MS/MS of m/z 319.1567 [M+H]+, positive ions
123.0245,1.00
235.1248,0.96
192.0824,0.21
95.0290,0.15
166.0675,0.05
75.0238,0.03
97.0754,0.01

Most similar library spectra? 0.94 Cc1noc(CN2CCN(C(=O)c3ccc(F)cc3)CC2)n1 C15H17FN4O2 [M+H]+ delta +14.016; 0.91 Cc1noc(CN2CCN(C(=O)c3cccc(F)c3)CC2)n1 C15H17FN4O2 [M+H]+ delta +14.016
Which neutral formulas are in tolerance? C16H19FN4O2 (+0.7 ppm), C12H25ClF2N2O3 (-8.7 ppm), C13H23FN4O2S (-9.9 ppm); 39 CHNOPSFCl formulas within 10 ppm
Formula: C16H19FN4O2
SMILES: Cc1noc(C(C)N2CCN(C(=O)c3ccccc3F)CC2)n1
Which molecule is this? 1-(2-fluorobenzoyl)-4-[1-(3-methyl-1,2,4-oxadiazol-5-yl)ethyl]piperazine
Instrument: Bruker timsTOF Pro 2
Energy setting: stepped 20/40/60 eV
Collision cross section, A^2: 175.1
